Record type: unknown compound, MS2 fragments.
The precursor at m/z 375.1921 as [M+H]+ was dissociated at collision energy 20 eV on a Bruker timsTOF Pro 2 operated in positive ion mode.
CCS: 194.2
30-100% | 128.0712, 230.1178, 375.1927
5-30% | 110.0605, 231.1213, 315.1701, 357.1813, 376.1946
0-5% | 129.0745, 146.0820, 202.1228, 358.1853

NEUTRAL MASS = 374.1842
PRECURSOR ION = C20H27N2O5+
FRAGMENTS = 230.1178 C14H16NO2+, 128.0712 C6H10NO2+, 110.0605 C6H8NO+
FORMULA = C20H26N2O5
SMILES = CC(C)c1ccc(N2CCC(C(=O)N3CCOC(CC(=O)O)C3)C2=O)cc1
